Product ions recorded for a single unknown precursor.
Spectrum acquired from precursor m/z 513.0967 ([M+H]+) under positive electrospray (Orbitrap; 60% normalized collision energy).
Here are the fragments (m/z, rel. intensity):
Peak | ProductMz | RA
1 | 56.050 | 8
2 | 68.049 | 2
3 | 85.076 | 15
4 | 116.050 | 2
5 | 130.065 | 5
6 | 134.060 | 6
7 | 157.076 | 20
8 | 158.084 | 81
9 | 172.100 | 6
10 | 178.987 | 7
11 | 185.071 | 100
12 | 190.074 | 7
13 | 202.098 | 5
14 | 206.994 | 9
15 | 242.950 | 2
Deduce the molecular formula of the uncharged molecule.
C22H20ClF3N4O3S
Structure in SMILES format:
S(=O)(=O)(c1ccc(Cl)c(C(F)(F)F)c1)N1CCN(C(=O)c2ccc(-n3nccc3C)cc2)CC1
Structure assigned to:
Smurf1-IN-A01
